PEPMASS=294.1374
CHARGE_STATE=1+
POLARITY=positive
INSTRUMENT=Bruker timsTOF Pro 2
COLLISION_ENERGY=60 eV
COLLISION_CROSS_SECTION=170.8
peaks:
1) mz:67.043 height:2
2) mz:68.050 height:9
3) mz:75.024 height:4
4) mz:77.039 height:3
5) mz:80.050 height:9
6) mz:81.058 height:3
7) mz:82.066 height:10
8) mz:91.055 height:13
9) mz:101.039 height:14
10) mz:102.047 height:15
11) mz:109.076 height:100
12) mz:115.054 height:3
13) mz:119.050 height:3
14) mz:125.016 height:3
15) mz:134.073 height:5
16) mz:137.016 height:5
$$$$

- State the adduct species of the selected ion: [M+H]+
- Computed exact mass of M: 293.1295
- Give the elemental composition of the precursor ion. C15H21ClN3O+
- Assign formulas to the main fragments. 109.076 C6H9N2+; 102.047 C8H6+; 101.039 C8H5+; 91.055 C7H7+; 68.050 C4H6N+
- Assignment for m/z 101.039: C8H5+
- From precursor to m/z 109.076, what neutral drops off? C9H12ClNO
- Characteristic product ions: 125.016 = chlorobenzyl, 91.055 = benzyl/tropylium, 77.039 = phenyl
- Give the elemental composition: C15H20ClN3O
- Degrees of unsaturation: 7
- Key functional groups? methoxy, secondary amine, benzene ring, pyrazole, aryl chloride
- Please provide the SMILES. COCC(NCc1nn(C)cc1C)c1ccc(Cl)cc1
